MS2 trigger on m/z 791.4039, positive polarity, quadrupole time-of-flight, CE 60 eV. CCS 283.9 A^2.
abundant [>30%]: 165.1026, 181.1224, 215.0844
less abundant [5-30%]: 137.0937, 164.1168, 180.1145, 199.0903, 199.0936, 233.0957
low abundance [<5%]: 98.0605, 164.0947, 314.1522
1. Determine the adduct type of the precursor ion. [2M+H]+
2. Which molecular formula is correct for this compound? C18H29N5O3S
3. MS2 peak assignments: 199.0903 C9H15N2OS+; 165.1026 C9H13N2O+; 164.1168 C9H14N3+
4. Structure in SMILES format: Cc1nn(CC(C)C)c(C)c1S(=O)(=O)NC1CCCOC1c1cnn(C)c1
